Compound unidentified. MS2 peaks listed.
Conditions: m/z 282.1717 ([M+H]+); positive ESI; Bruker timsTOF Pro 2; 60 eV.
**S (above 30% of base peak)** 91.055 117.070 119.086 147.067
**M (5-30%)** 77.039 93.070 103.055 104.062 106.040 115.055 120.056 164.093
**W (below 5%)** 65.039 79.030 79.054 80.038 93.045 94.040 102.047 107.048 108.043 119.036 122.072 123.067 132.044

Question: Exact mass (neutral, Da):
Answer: 281.1640
Question: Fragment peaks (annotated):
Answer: 147.067 C7H7N4+, 117.070 C9H9+, 91.055 C7H7+
Question: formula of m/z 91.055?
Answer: C7H7+
Question: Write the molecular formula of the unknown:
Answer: C16H19N5
Question: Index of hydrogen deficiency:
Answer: 10
Question: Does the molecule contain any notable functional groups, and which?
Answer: aniline nitrogen, benzene ring, pyrazole, pyrimidine
Question: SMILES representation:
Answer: Cc1nc(NC(C)c2ccccc2C)c2cnn(C)c2n1
